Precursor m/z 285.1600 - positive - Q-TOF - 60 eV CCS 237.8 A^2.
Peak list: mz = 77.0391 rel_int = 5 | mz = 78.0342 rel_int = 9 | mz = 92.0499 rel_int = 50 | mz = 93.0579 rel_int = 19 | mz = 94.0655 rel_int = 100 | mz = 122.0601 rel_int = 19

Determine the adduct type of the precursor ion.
[M+H]+
For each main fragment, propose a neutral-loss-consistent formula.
94.0655 C6H8N+; 93.0579 C6H7N+; 92.0499 C6H6N+
Which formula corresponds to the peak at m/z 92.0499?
C6H6N+
Substructure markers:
77.0391 = phenyl
Top-ranked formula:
C17H20N2O2
What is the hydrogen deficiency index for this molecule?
9
2D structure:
Cc1ccc(OCC(=O)Nc2c(C)cc(C)cc2C)nc1
